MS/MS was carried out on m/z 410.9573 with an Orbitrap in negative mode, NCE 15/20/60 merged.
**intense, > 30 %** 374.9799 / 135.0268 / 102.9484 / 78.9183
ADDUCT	[M+Cl]-
FORMULA	C16H13BrN2O2S
FRAGMENTS	374.9799 C16H12BrN2O2S-, 135.0268 C8H7S-, 78.9183 Br-
NEUTRAL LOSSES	ClH (hydrogen chloride) to 374.9799
RDBE	11
SMILES	O=C(NCC(c1ccsc1)c1ccco1)c1cncc(Br)c1
